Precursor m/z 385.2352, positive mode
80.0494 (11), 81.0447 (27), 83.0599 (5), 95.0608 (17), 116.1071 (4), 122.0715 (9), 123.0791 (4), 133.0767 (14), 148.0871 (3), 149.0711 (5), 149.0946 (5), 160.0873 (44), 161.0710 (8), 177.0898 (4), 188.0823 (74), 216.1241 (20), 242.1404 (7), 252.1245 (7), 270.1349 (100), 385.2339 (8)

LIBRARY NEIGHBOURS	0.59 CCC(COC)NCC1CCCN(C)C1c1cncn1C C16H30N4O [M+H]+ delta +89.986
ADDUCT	[M+H]+
FORMULA	C20H28N6O2
SMILES	Cn1cc(C2CN(Cc3ncccn3)CC2C(=O)N2CCOCC2(C)C)cn1
INSTRUMENT	Bruker timsTOF Pro 2
COLLISION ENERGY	40 eV
CCS	196.9
